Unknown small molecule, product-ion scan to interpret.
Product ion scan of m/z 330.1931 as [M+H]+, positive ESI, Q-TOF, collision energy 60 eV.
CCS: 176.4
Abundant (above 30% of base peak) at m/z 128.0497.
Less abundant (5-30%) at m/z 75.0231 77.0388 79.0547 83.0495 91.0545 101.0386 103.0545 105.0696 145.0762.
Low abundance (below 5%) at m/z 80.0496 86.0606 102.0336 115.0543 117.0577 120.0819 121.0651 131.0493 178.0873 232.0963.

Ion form [M+H]+; neutral M computed as 330.1931 - 1.0073 = 329.1858.
How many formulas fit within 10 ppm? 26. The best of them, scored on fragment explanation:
C14H24FN5O3 -1.5 ppm, 47%
C17H23N5O2 +2.0 ppm, 100%
C12H21F2N9 -9.0 ppm, 51%
C15H22F3N5 +9.4 ppm, 51%
Chosen: C17H23N5O2. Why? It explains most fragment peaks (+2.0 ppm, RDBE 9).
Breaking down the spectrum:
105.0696 C8H9+, loss of C9H15N5O2
103.0545 C8H7+, loss of C9H17N5O2
101.0386 C8H5+, loss of C9H19N5O2
83.0495 C5H7O+, loss of C12H17N5O
77.0388 C6H5+, loss of C11H19N5O2; phenyl
Fragment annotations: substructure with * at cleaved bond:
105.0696 *C(*)Cc1ccccc1
103.0545 *C(*)Cc1ccccc1
101.0386 *C(*)Cc1ccccc1
83.0495 *CC1CCOC1
Output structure CCN(CC1CCOC1)C(=O)C(Cc1ccccc1)n1cnnn1, formula C17H23N5O2.
